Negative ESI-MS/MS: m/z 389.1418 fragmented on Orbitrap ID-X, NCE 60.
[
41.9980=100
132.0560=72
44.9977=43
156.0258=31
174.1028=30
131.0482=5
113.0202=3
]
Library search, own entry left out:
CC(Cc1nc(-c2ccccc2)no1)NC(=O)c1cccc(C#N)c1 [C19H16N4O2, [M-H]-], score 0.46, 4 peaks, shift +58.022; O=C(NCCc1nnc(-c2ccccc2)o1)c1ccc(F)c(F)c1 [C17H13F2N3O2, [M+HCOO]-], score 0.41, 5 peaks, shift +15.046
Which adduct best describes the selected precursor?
[M+HCOO]-
Neutral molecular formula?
C18H18F2N4O
Major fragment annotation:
174.1028 C10H12N3-; 132.0560 C7H6N3-; 131.0482 C7H5N3-; 41.9980 CNO-
In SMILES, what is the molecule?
CCCn1c(CCNC(=O)c2cc(F)cc(F)c2)nc2cccnc21
Identify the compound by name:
3,5-DIFLUORO-N-(2-{3-PROPYL-3H-IMIDAZO[4,5-B]PYRIDIN-2-YL}ETHYL)BENZAMIDE
